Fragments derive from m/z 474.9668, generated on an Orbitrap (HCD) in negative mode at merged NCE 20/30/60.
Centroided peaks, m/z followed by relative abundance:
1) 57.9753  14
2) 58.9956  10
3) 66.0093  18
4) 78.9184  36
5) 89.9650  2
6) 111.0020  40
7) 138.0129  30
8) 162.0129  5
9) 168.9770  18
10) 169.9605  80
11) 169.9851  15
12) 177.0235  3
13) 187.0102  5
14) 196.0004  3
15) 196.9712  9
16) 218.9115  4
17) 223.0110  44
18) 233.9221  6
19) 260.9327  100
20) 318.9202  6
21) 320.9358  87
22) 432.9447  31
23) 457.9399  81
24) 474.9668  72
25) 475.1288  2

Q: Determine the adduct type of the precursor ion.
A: [M-H]-
Q: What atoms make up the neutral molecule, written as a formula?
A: C14H17BrN6O2S3
Q: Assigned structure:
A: c1sc(N=C(N)N)nc1CSCCN=CNS(=O)(=O)c1ccc(Br)cc1
Q: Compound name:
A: Ebrotidine
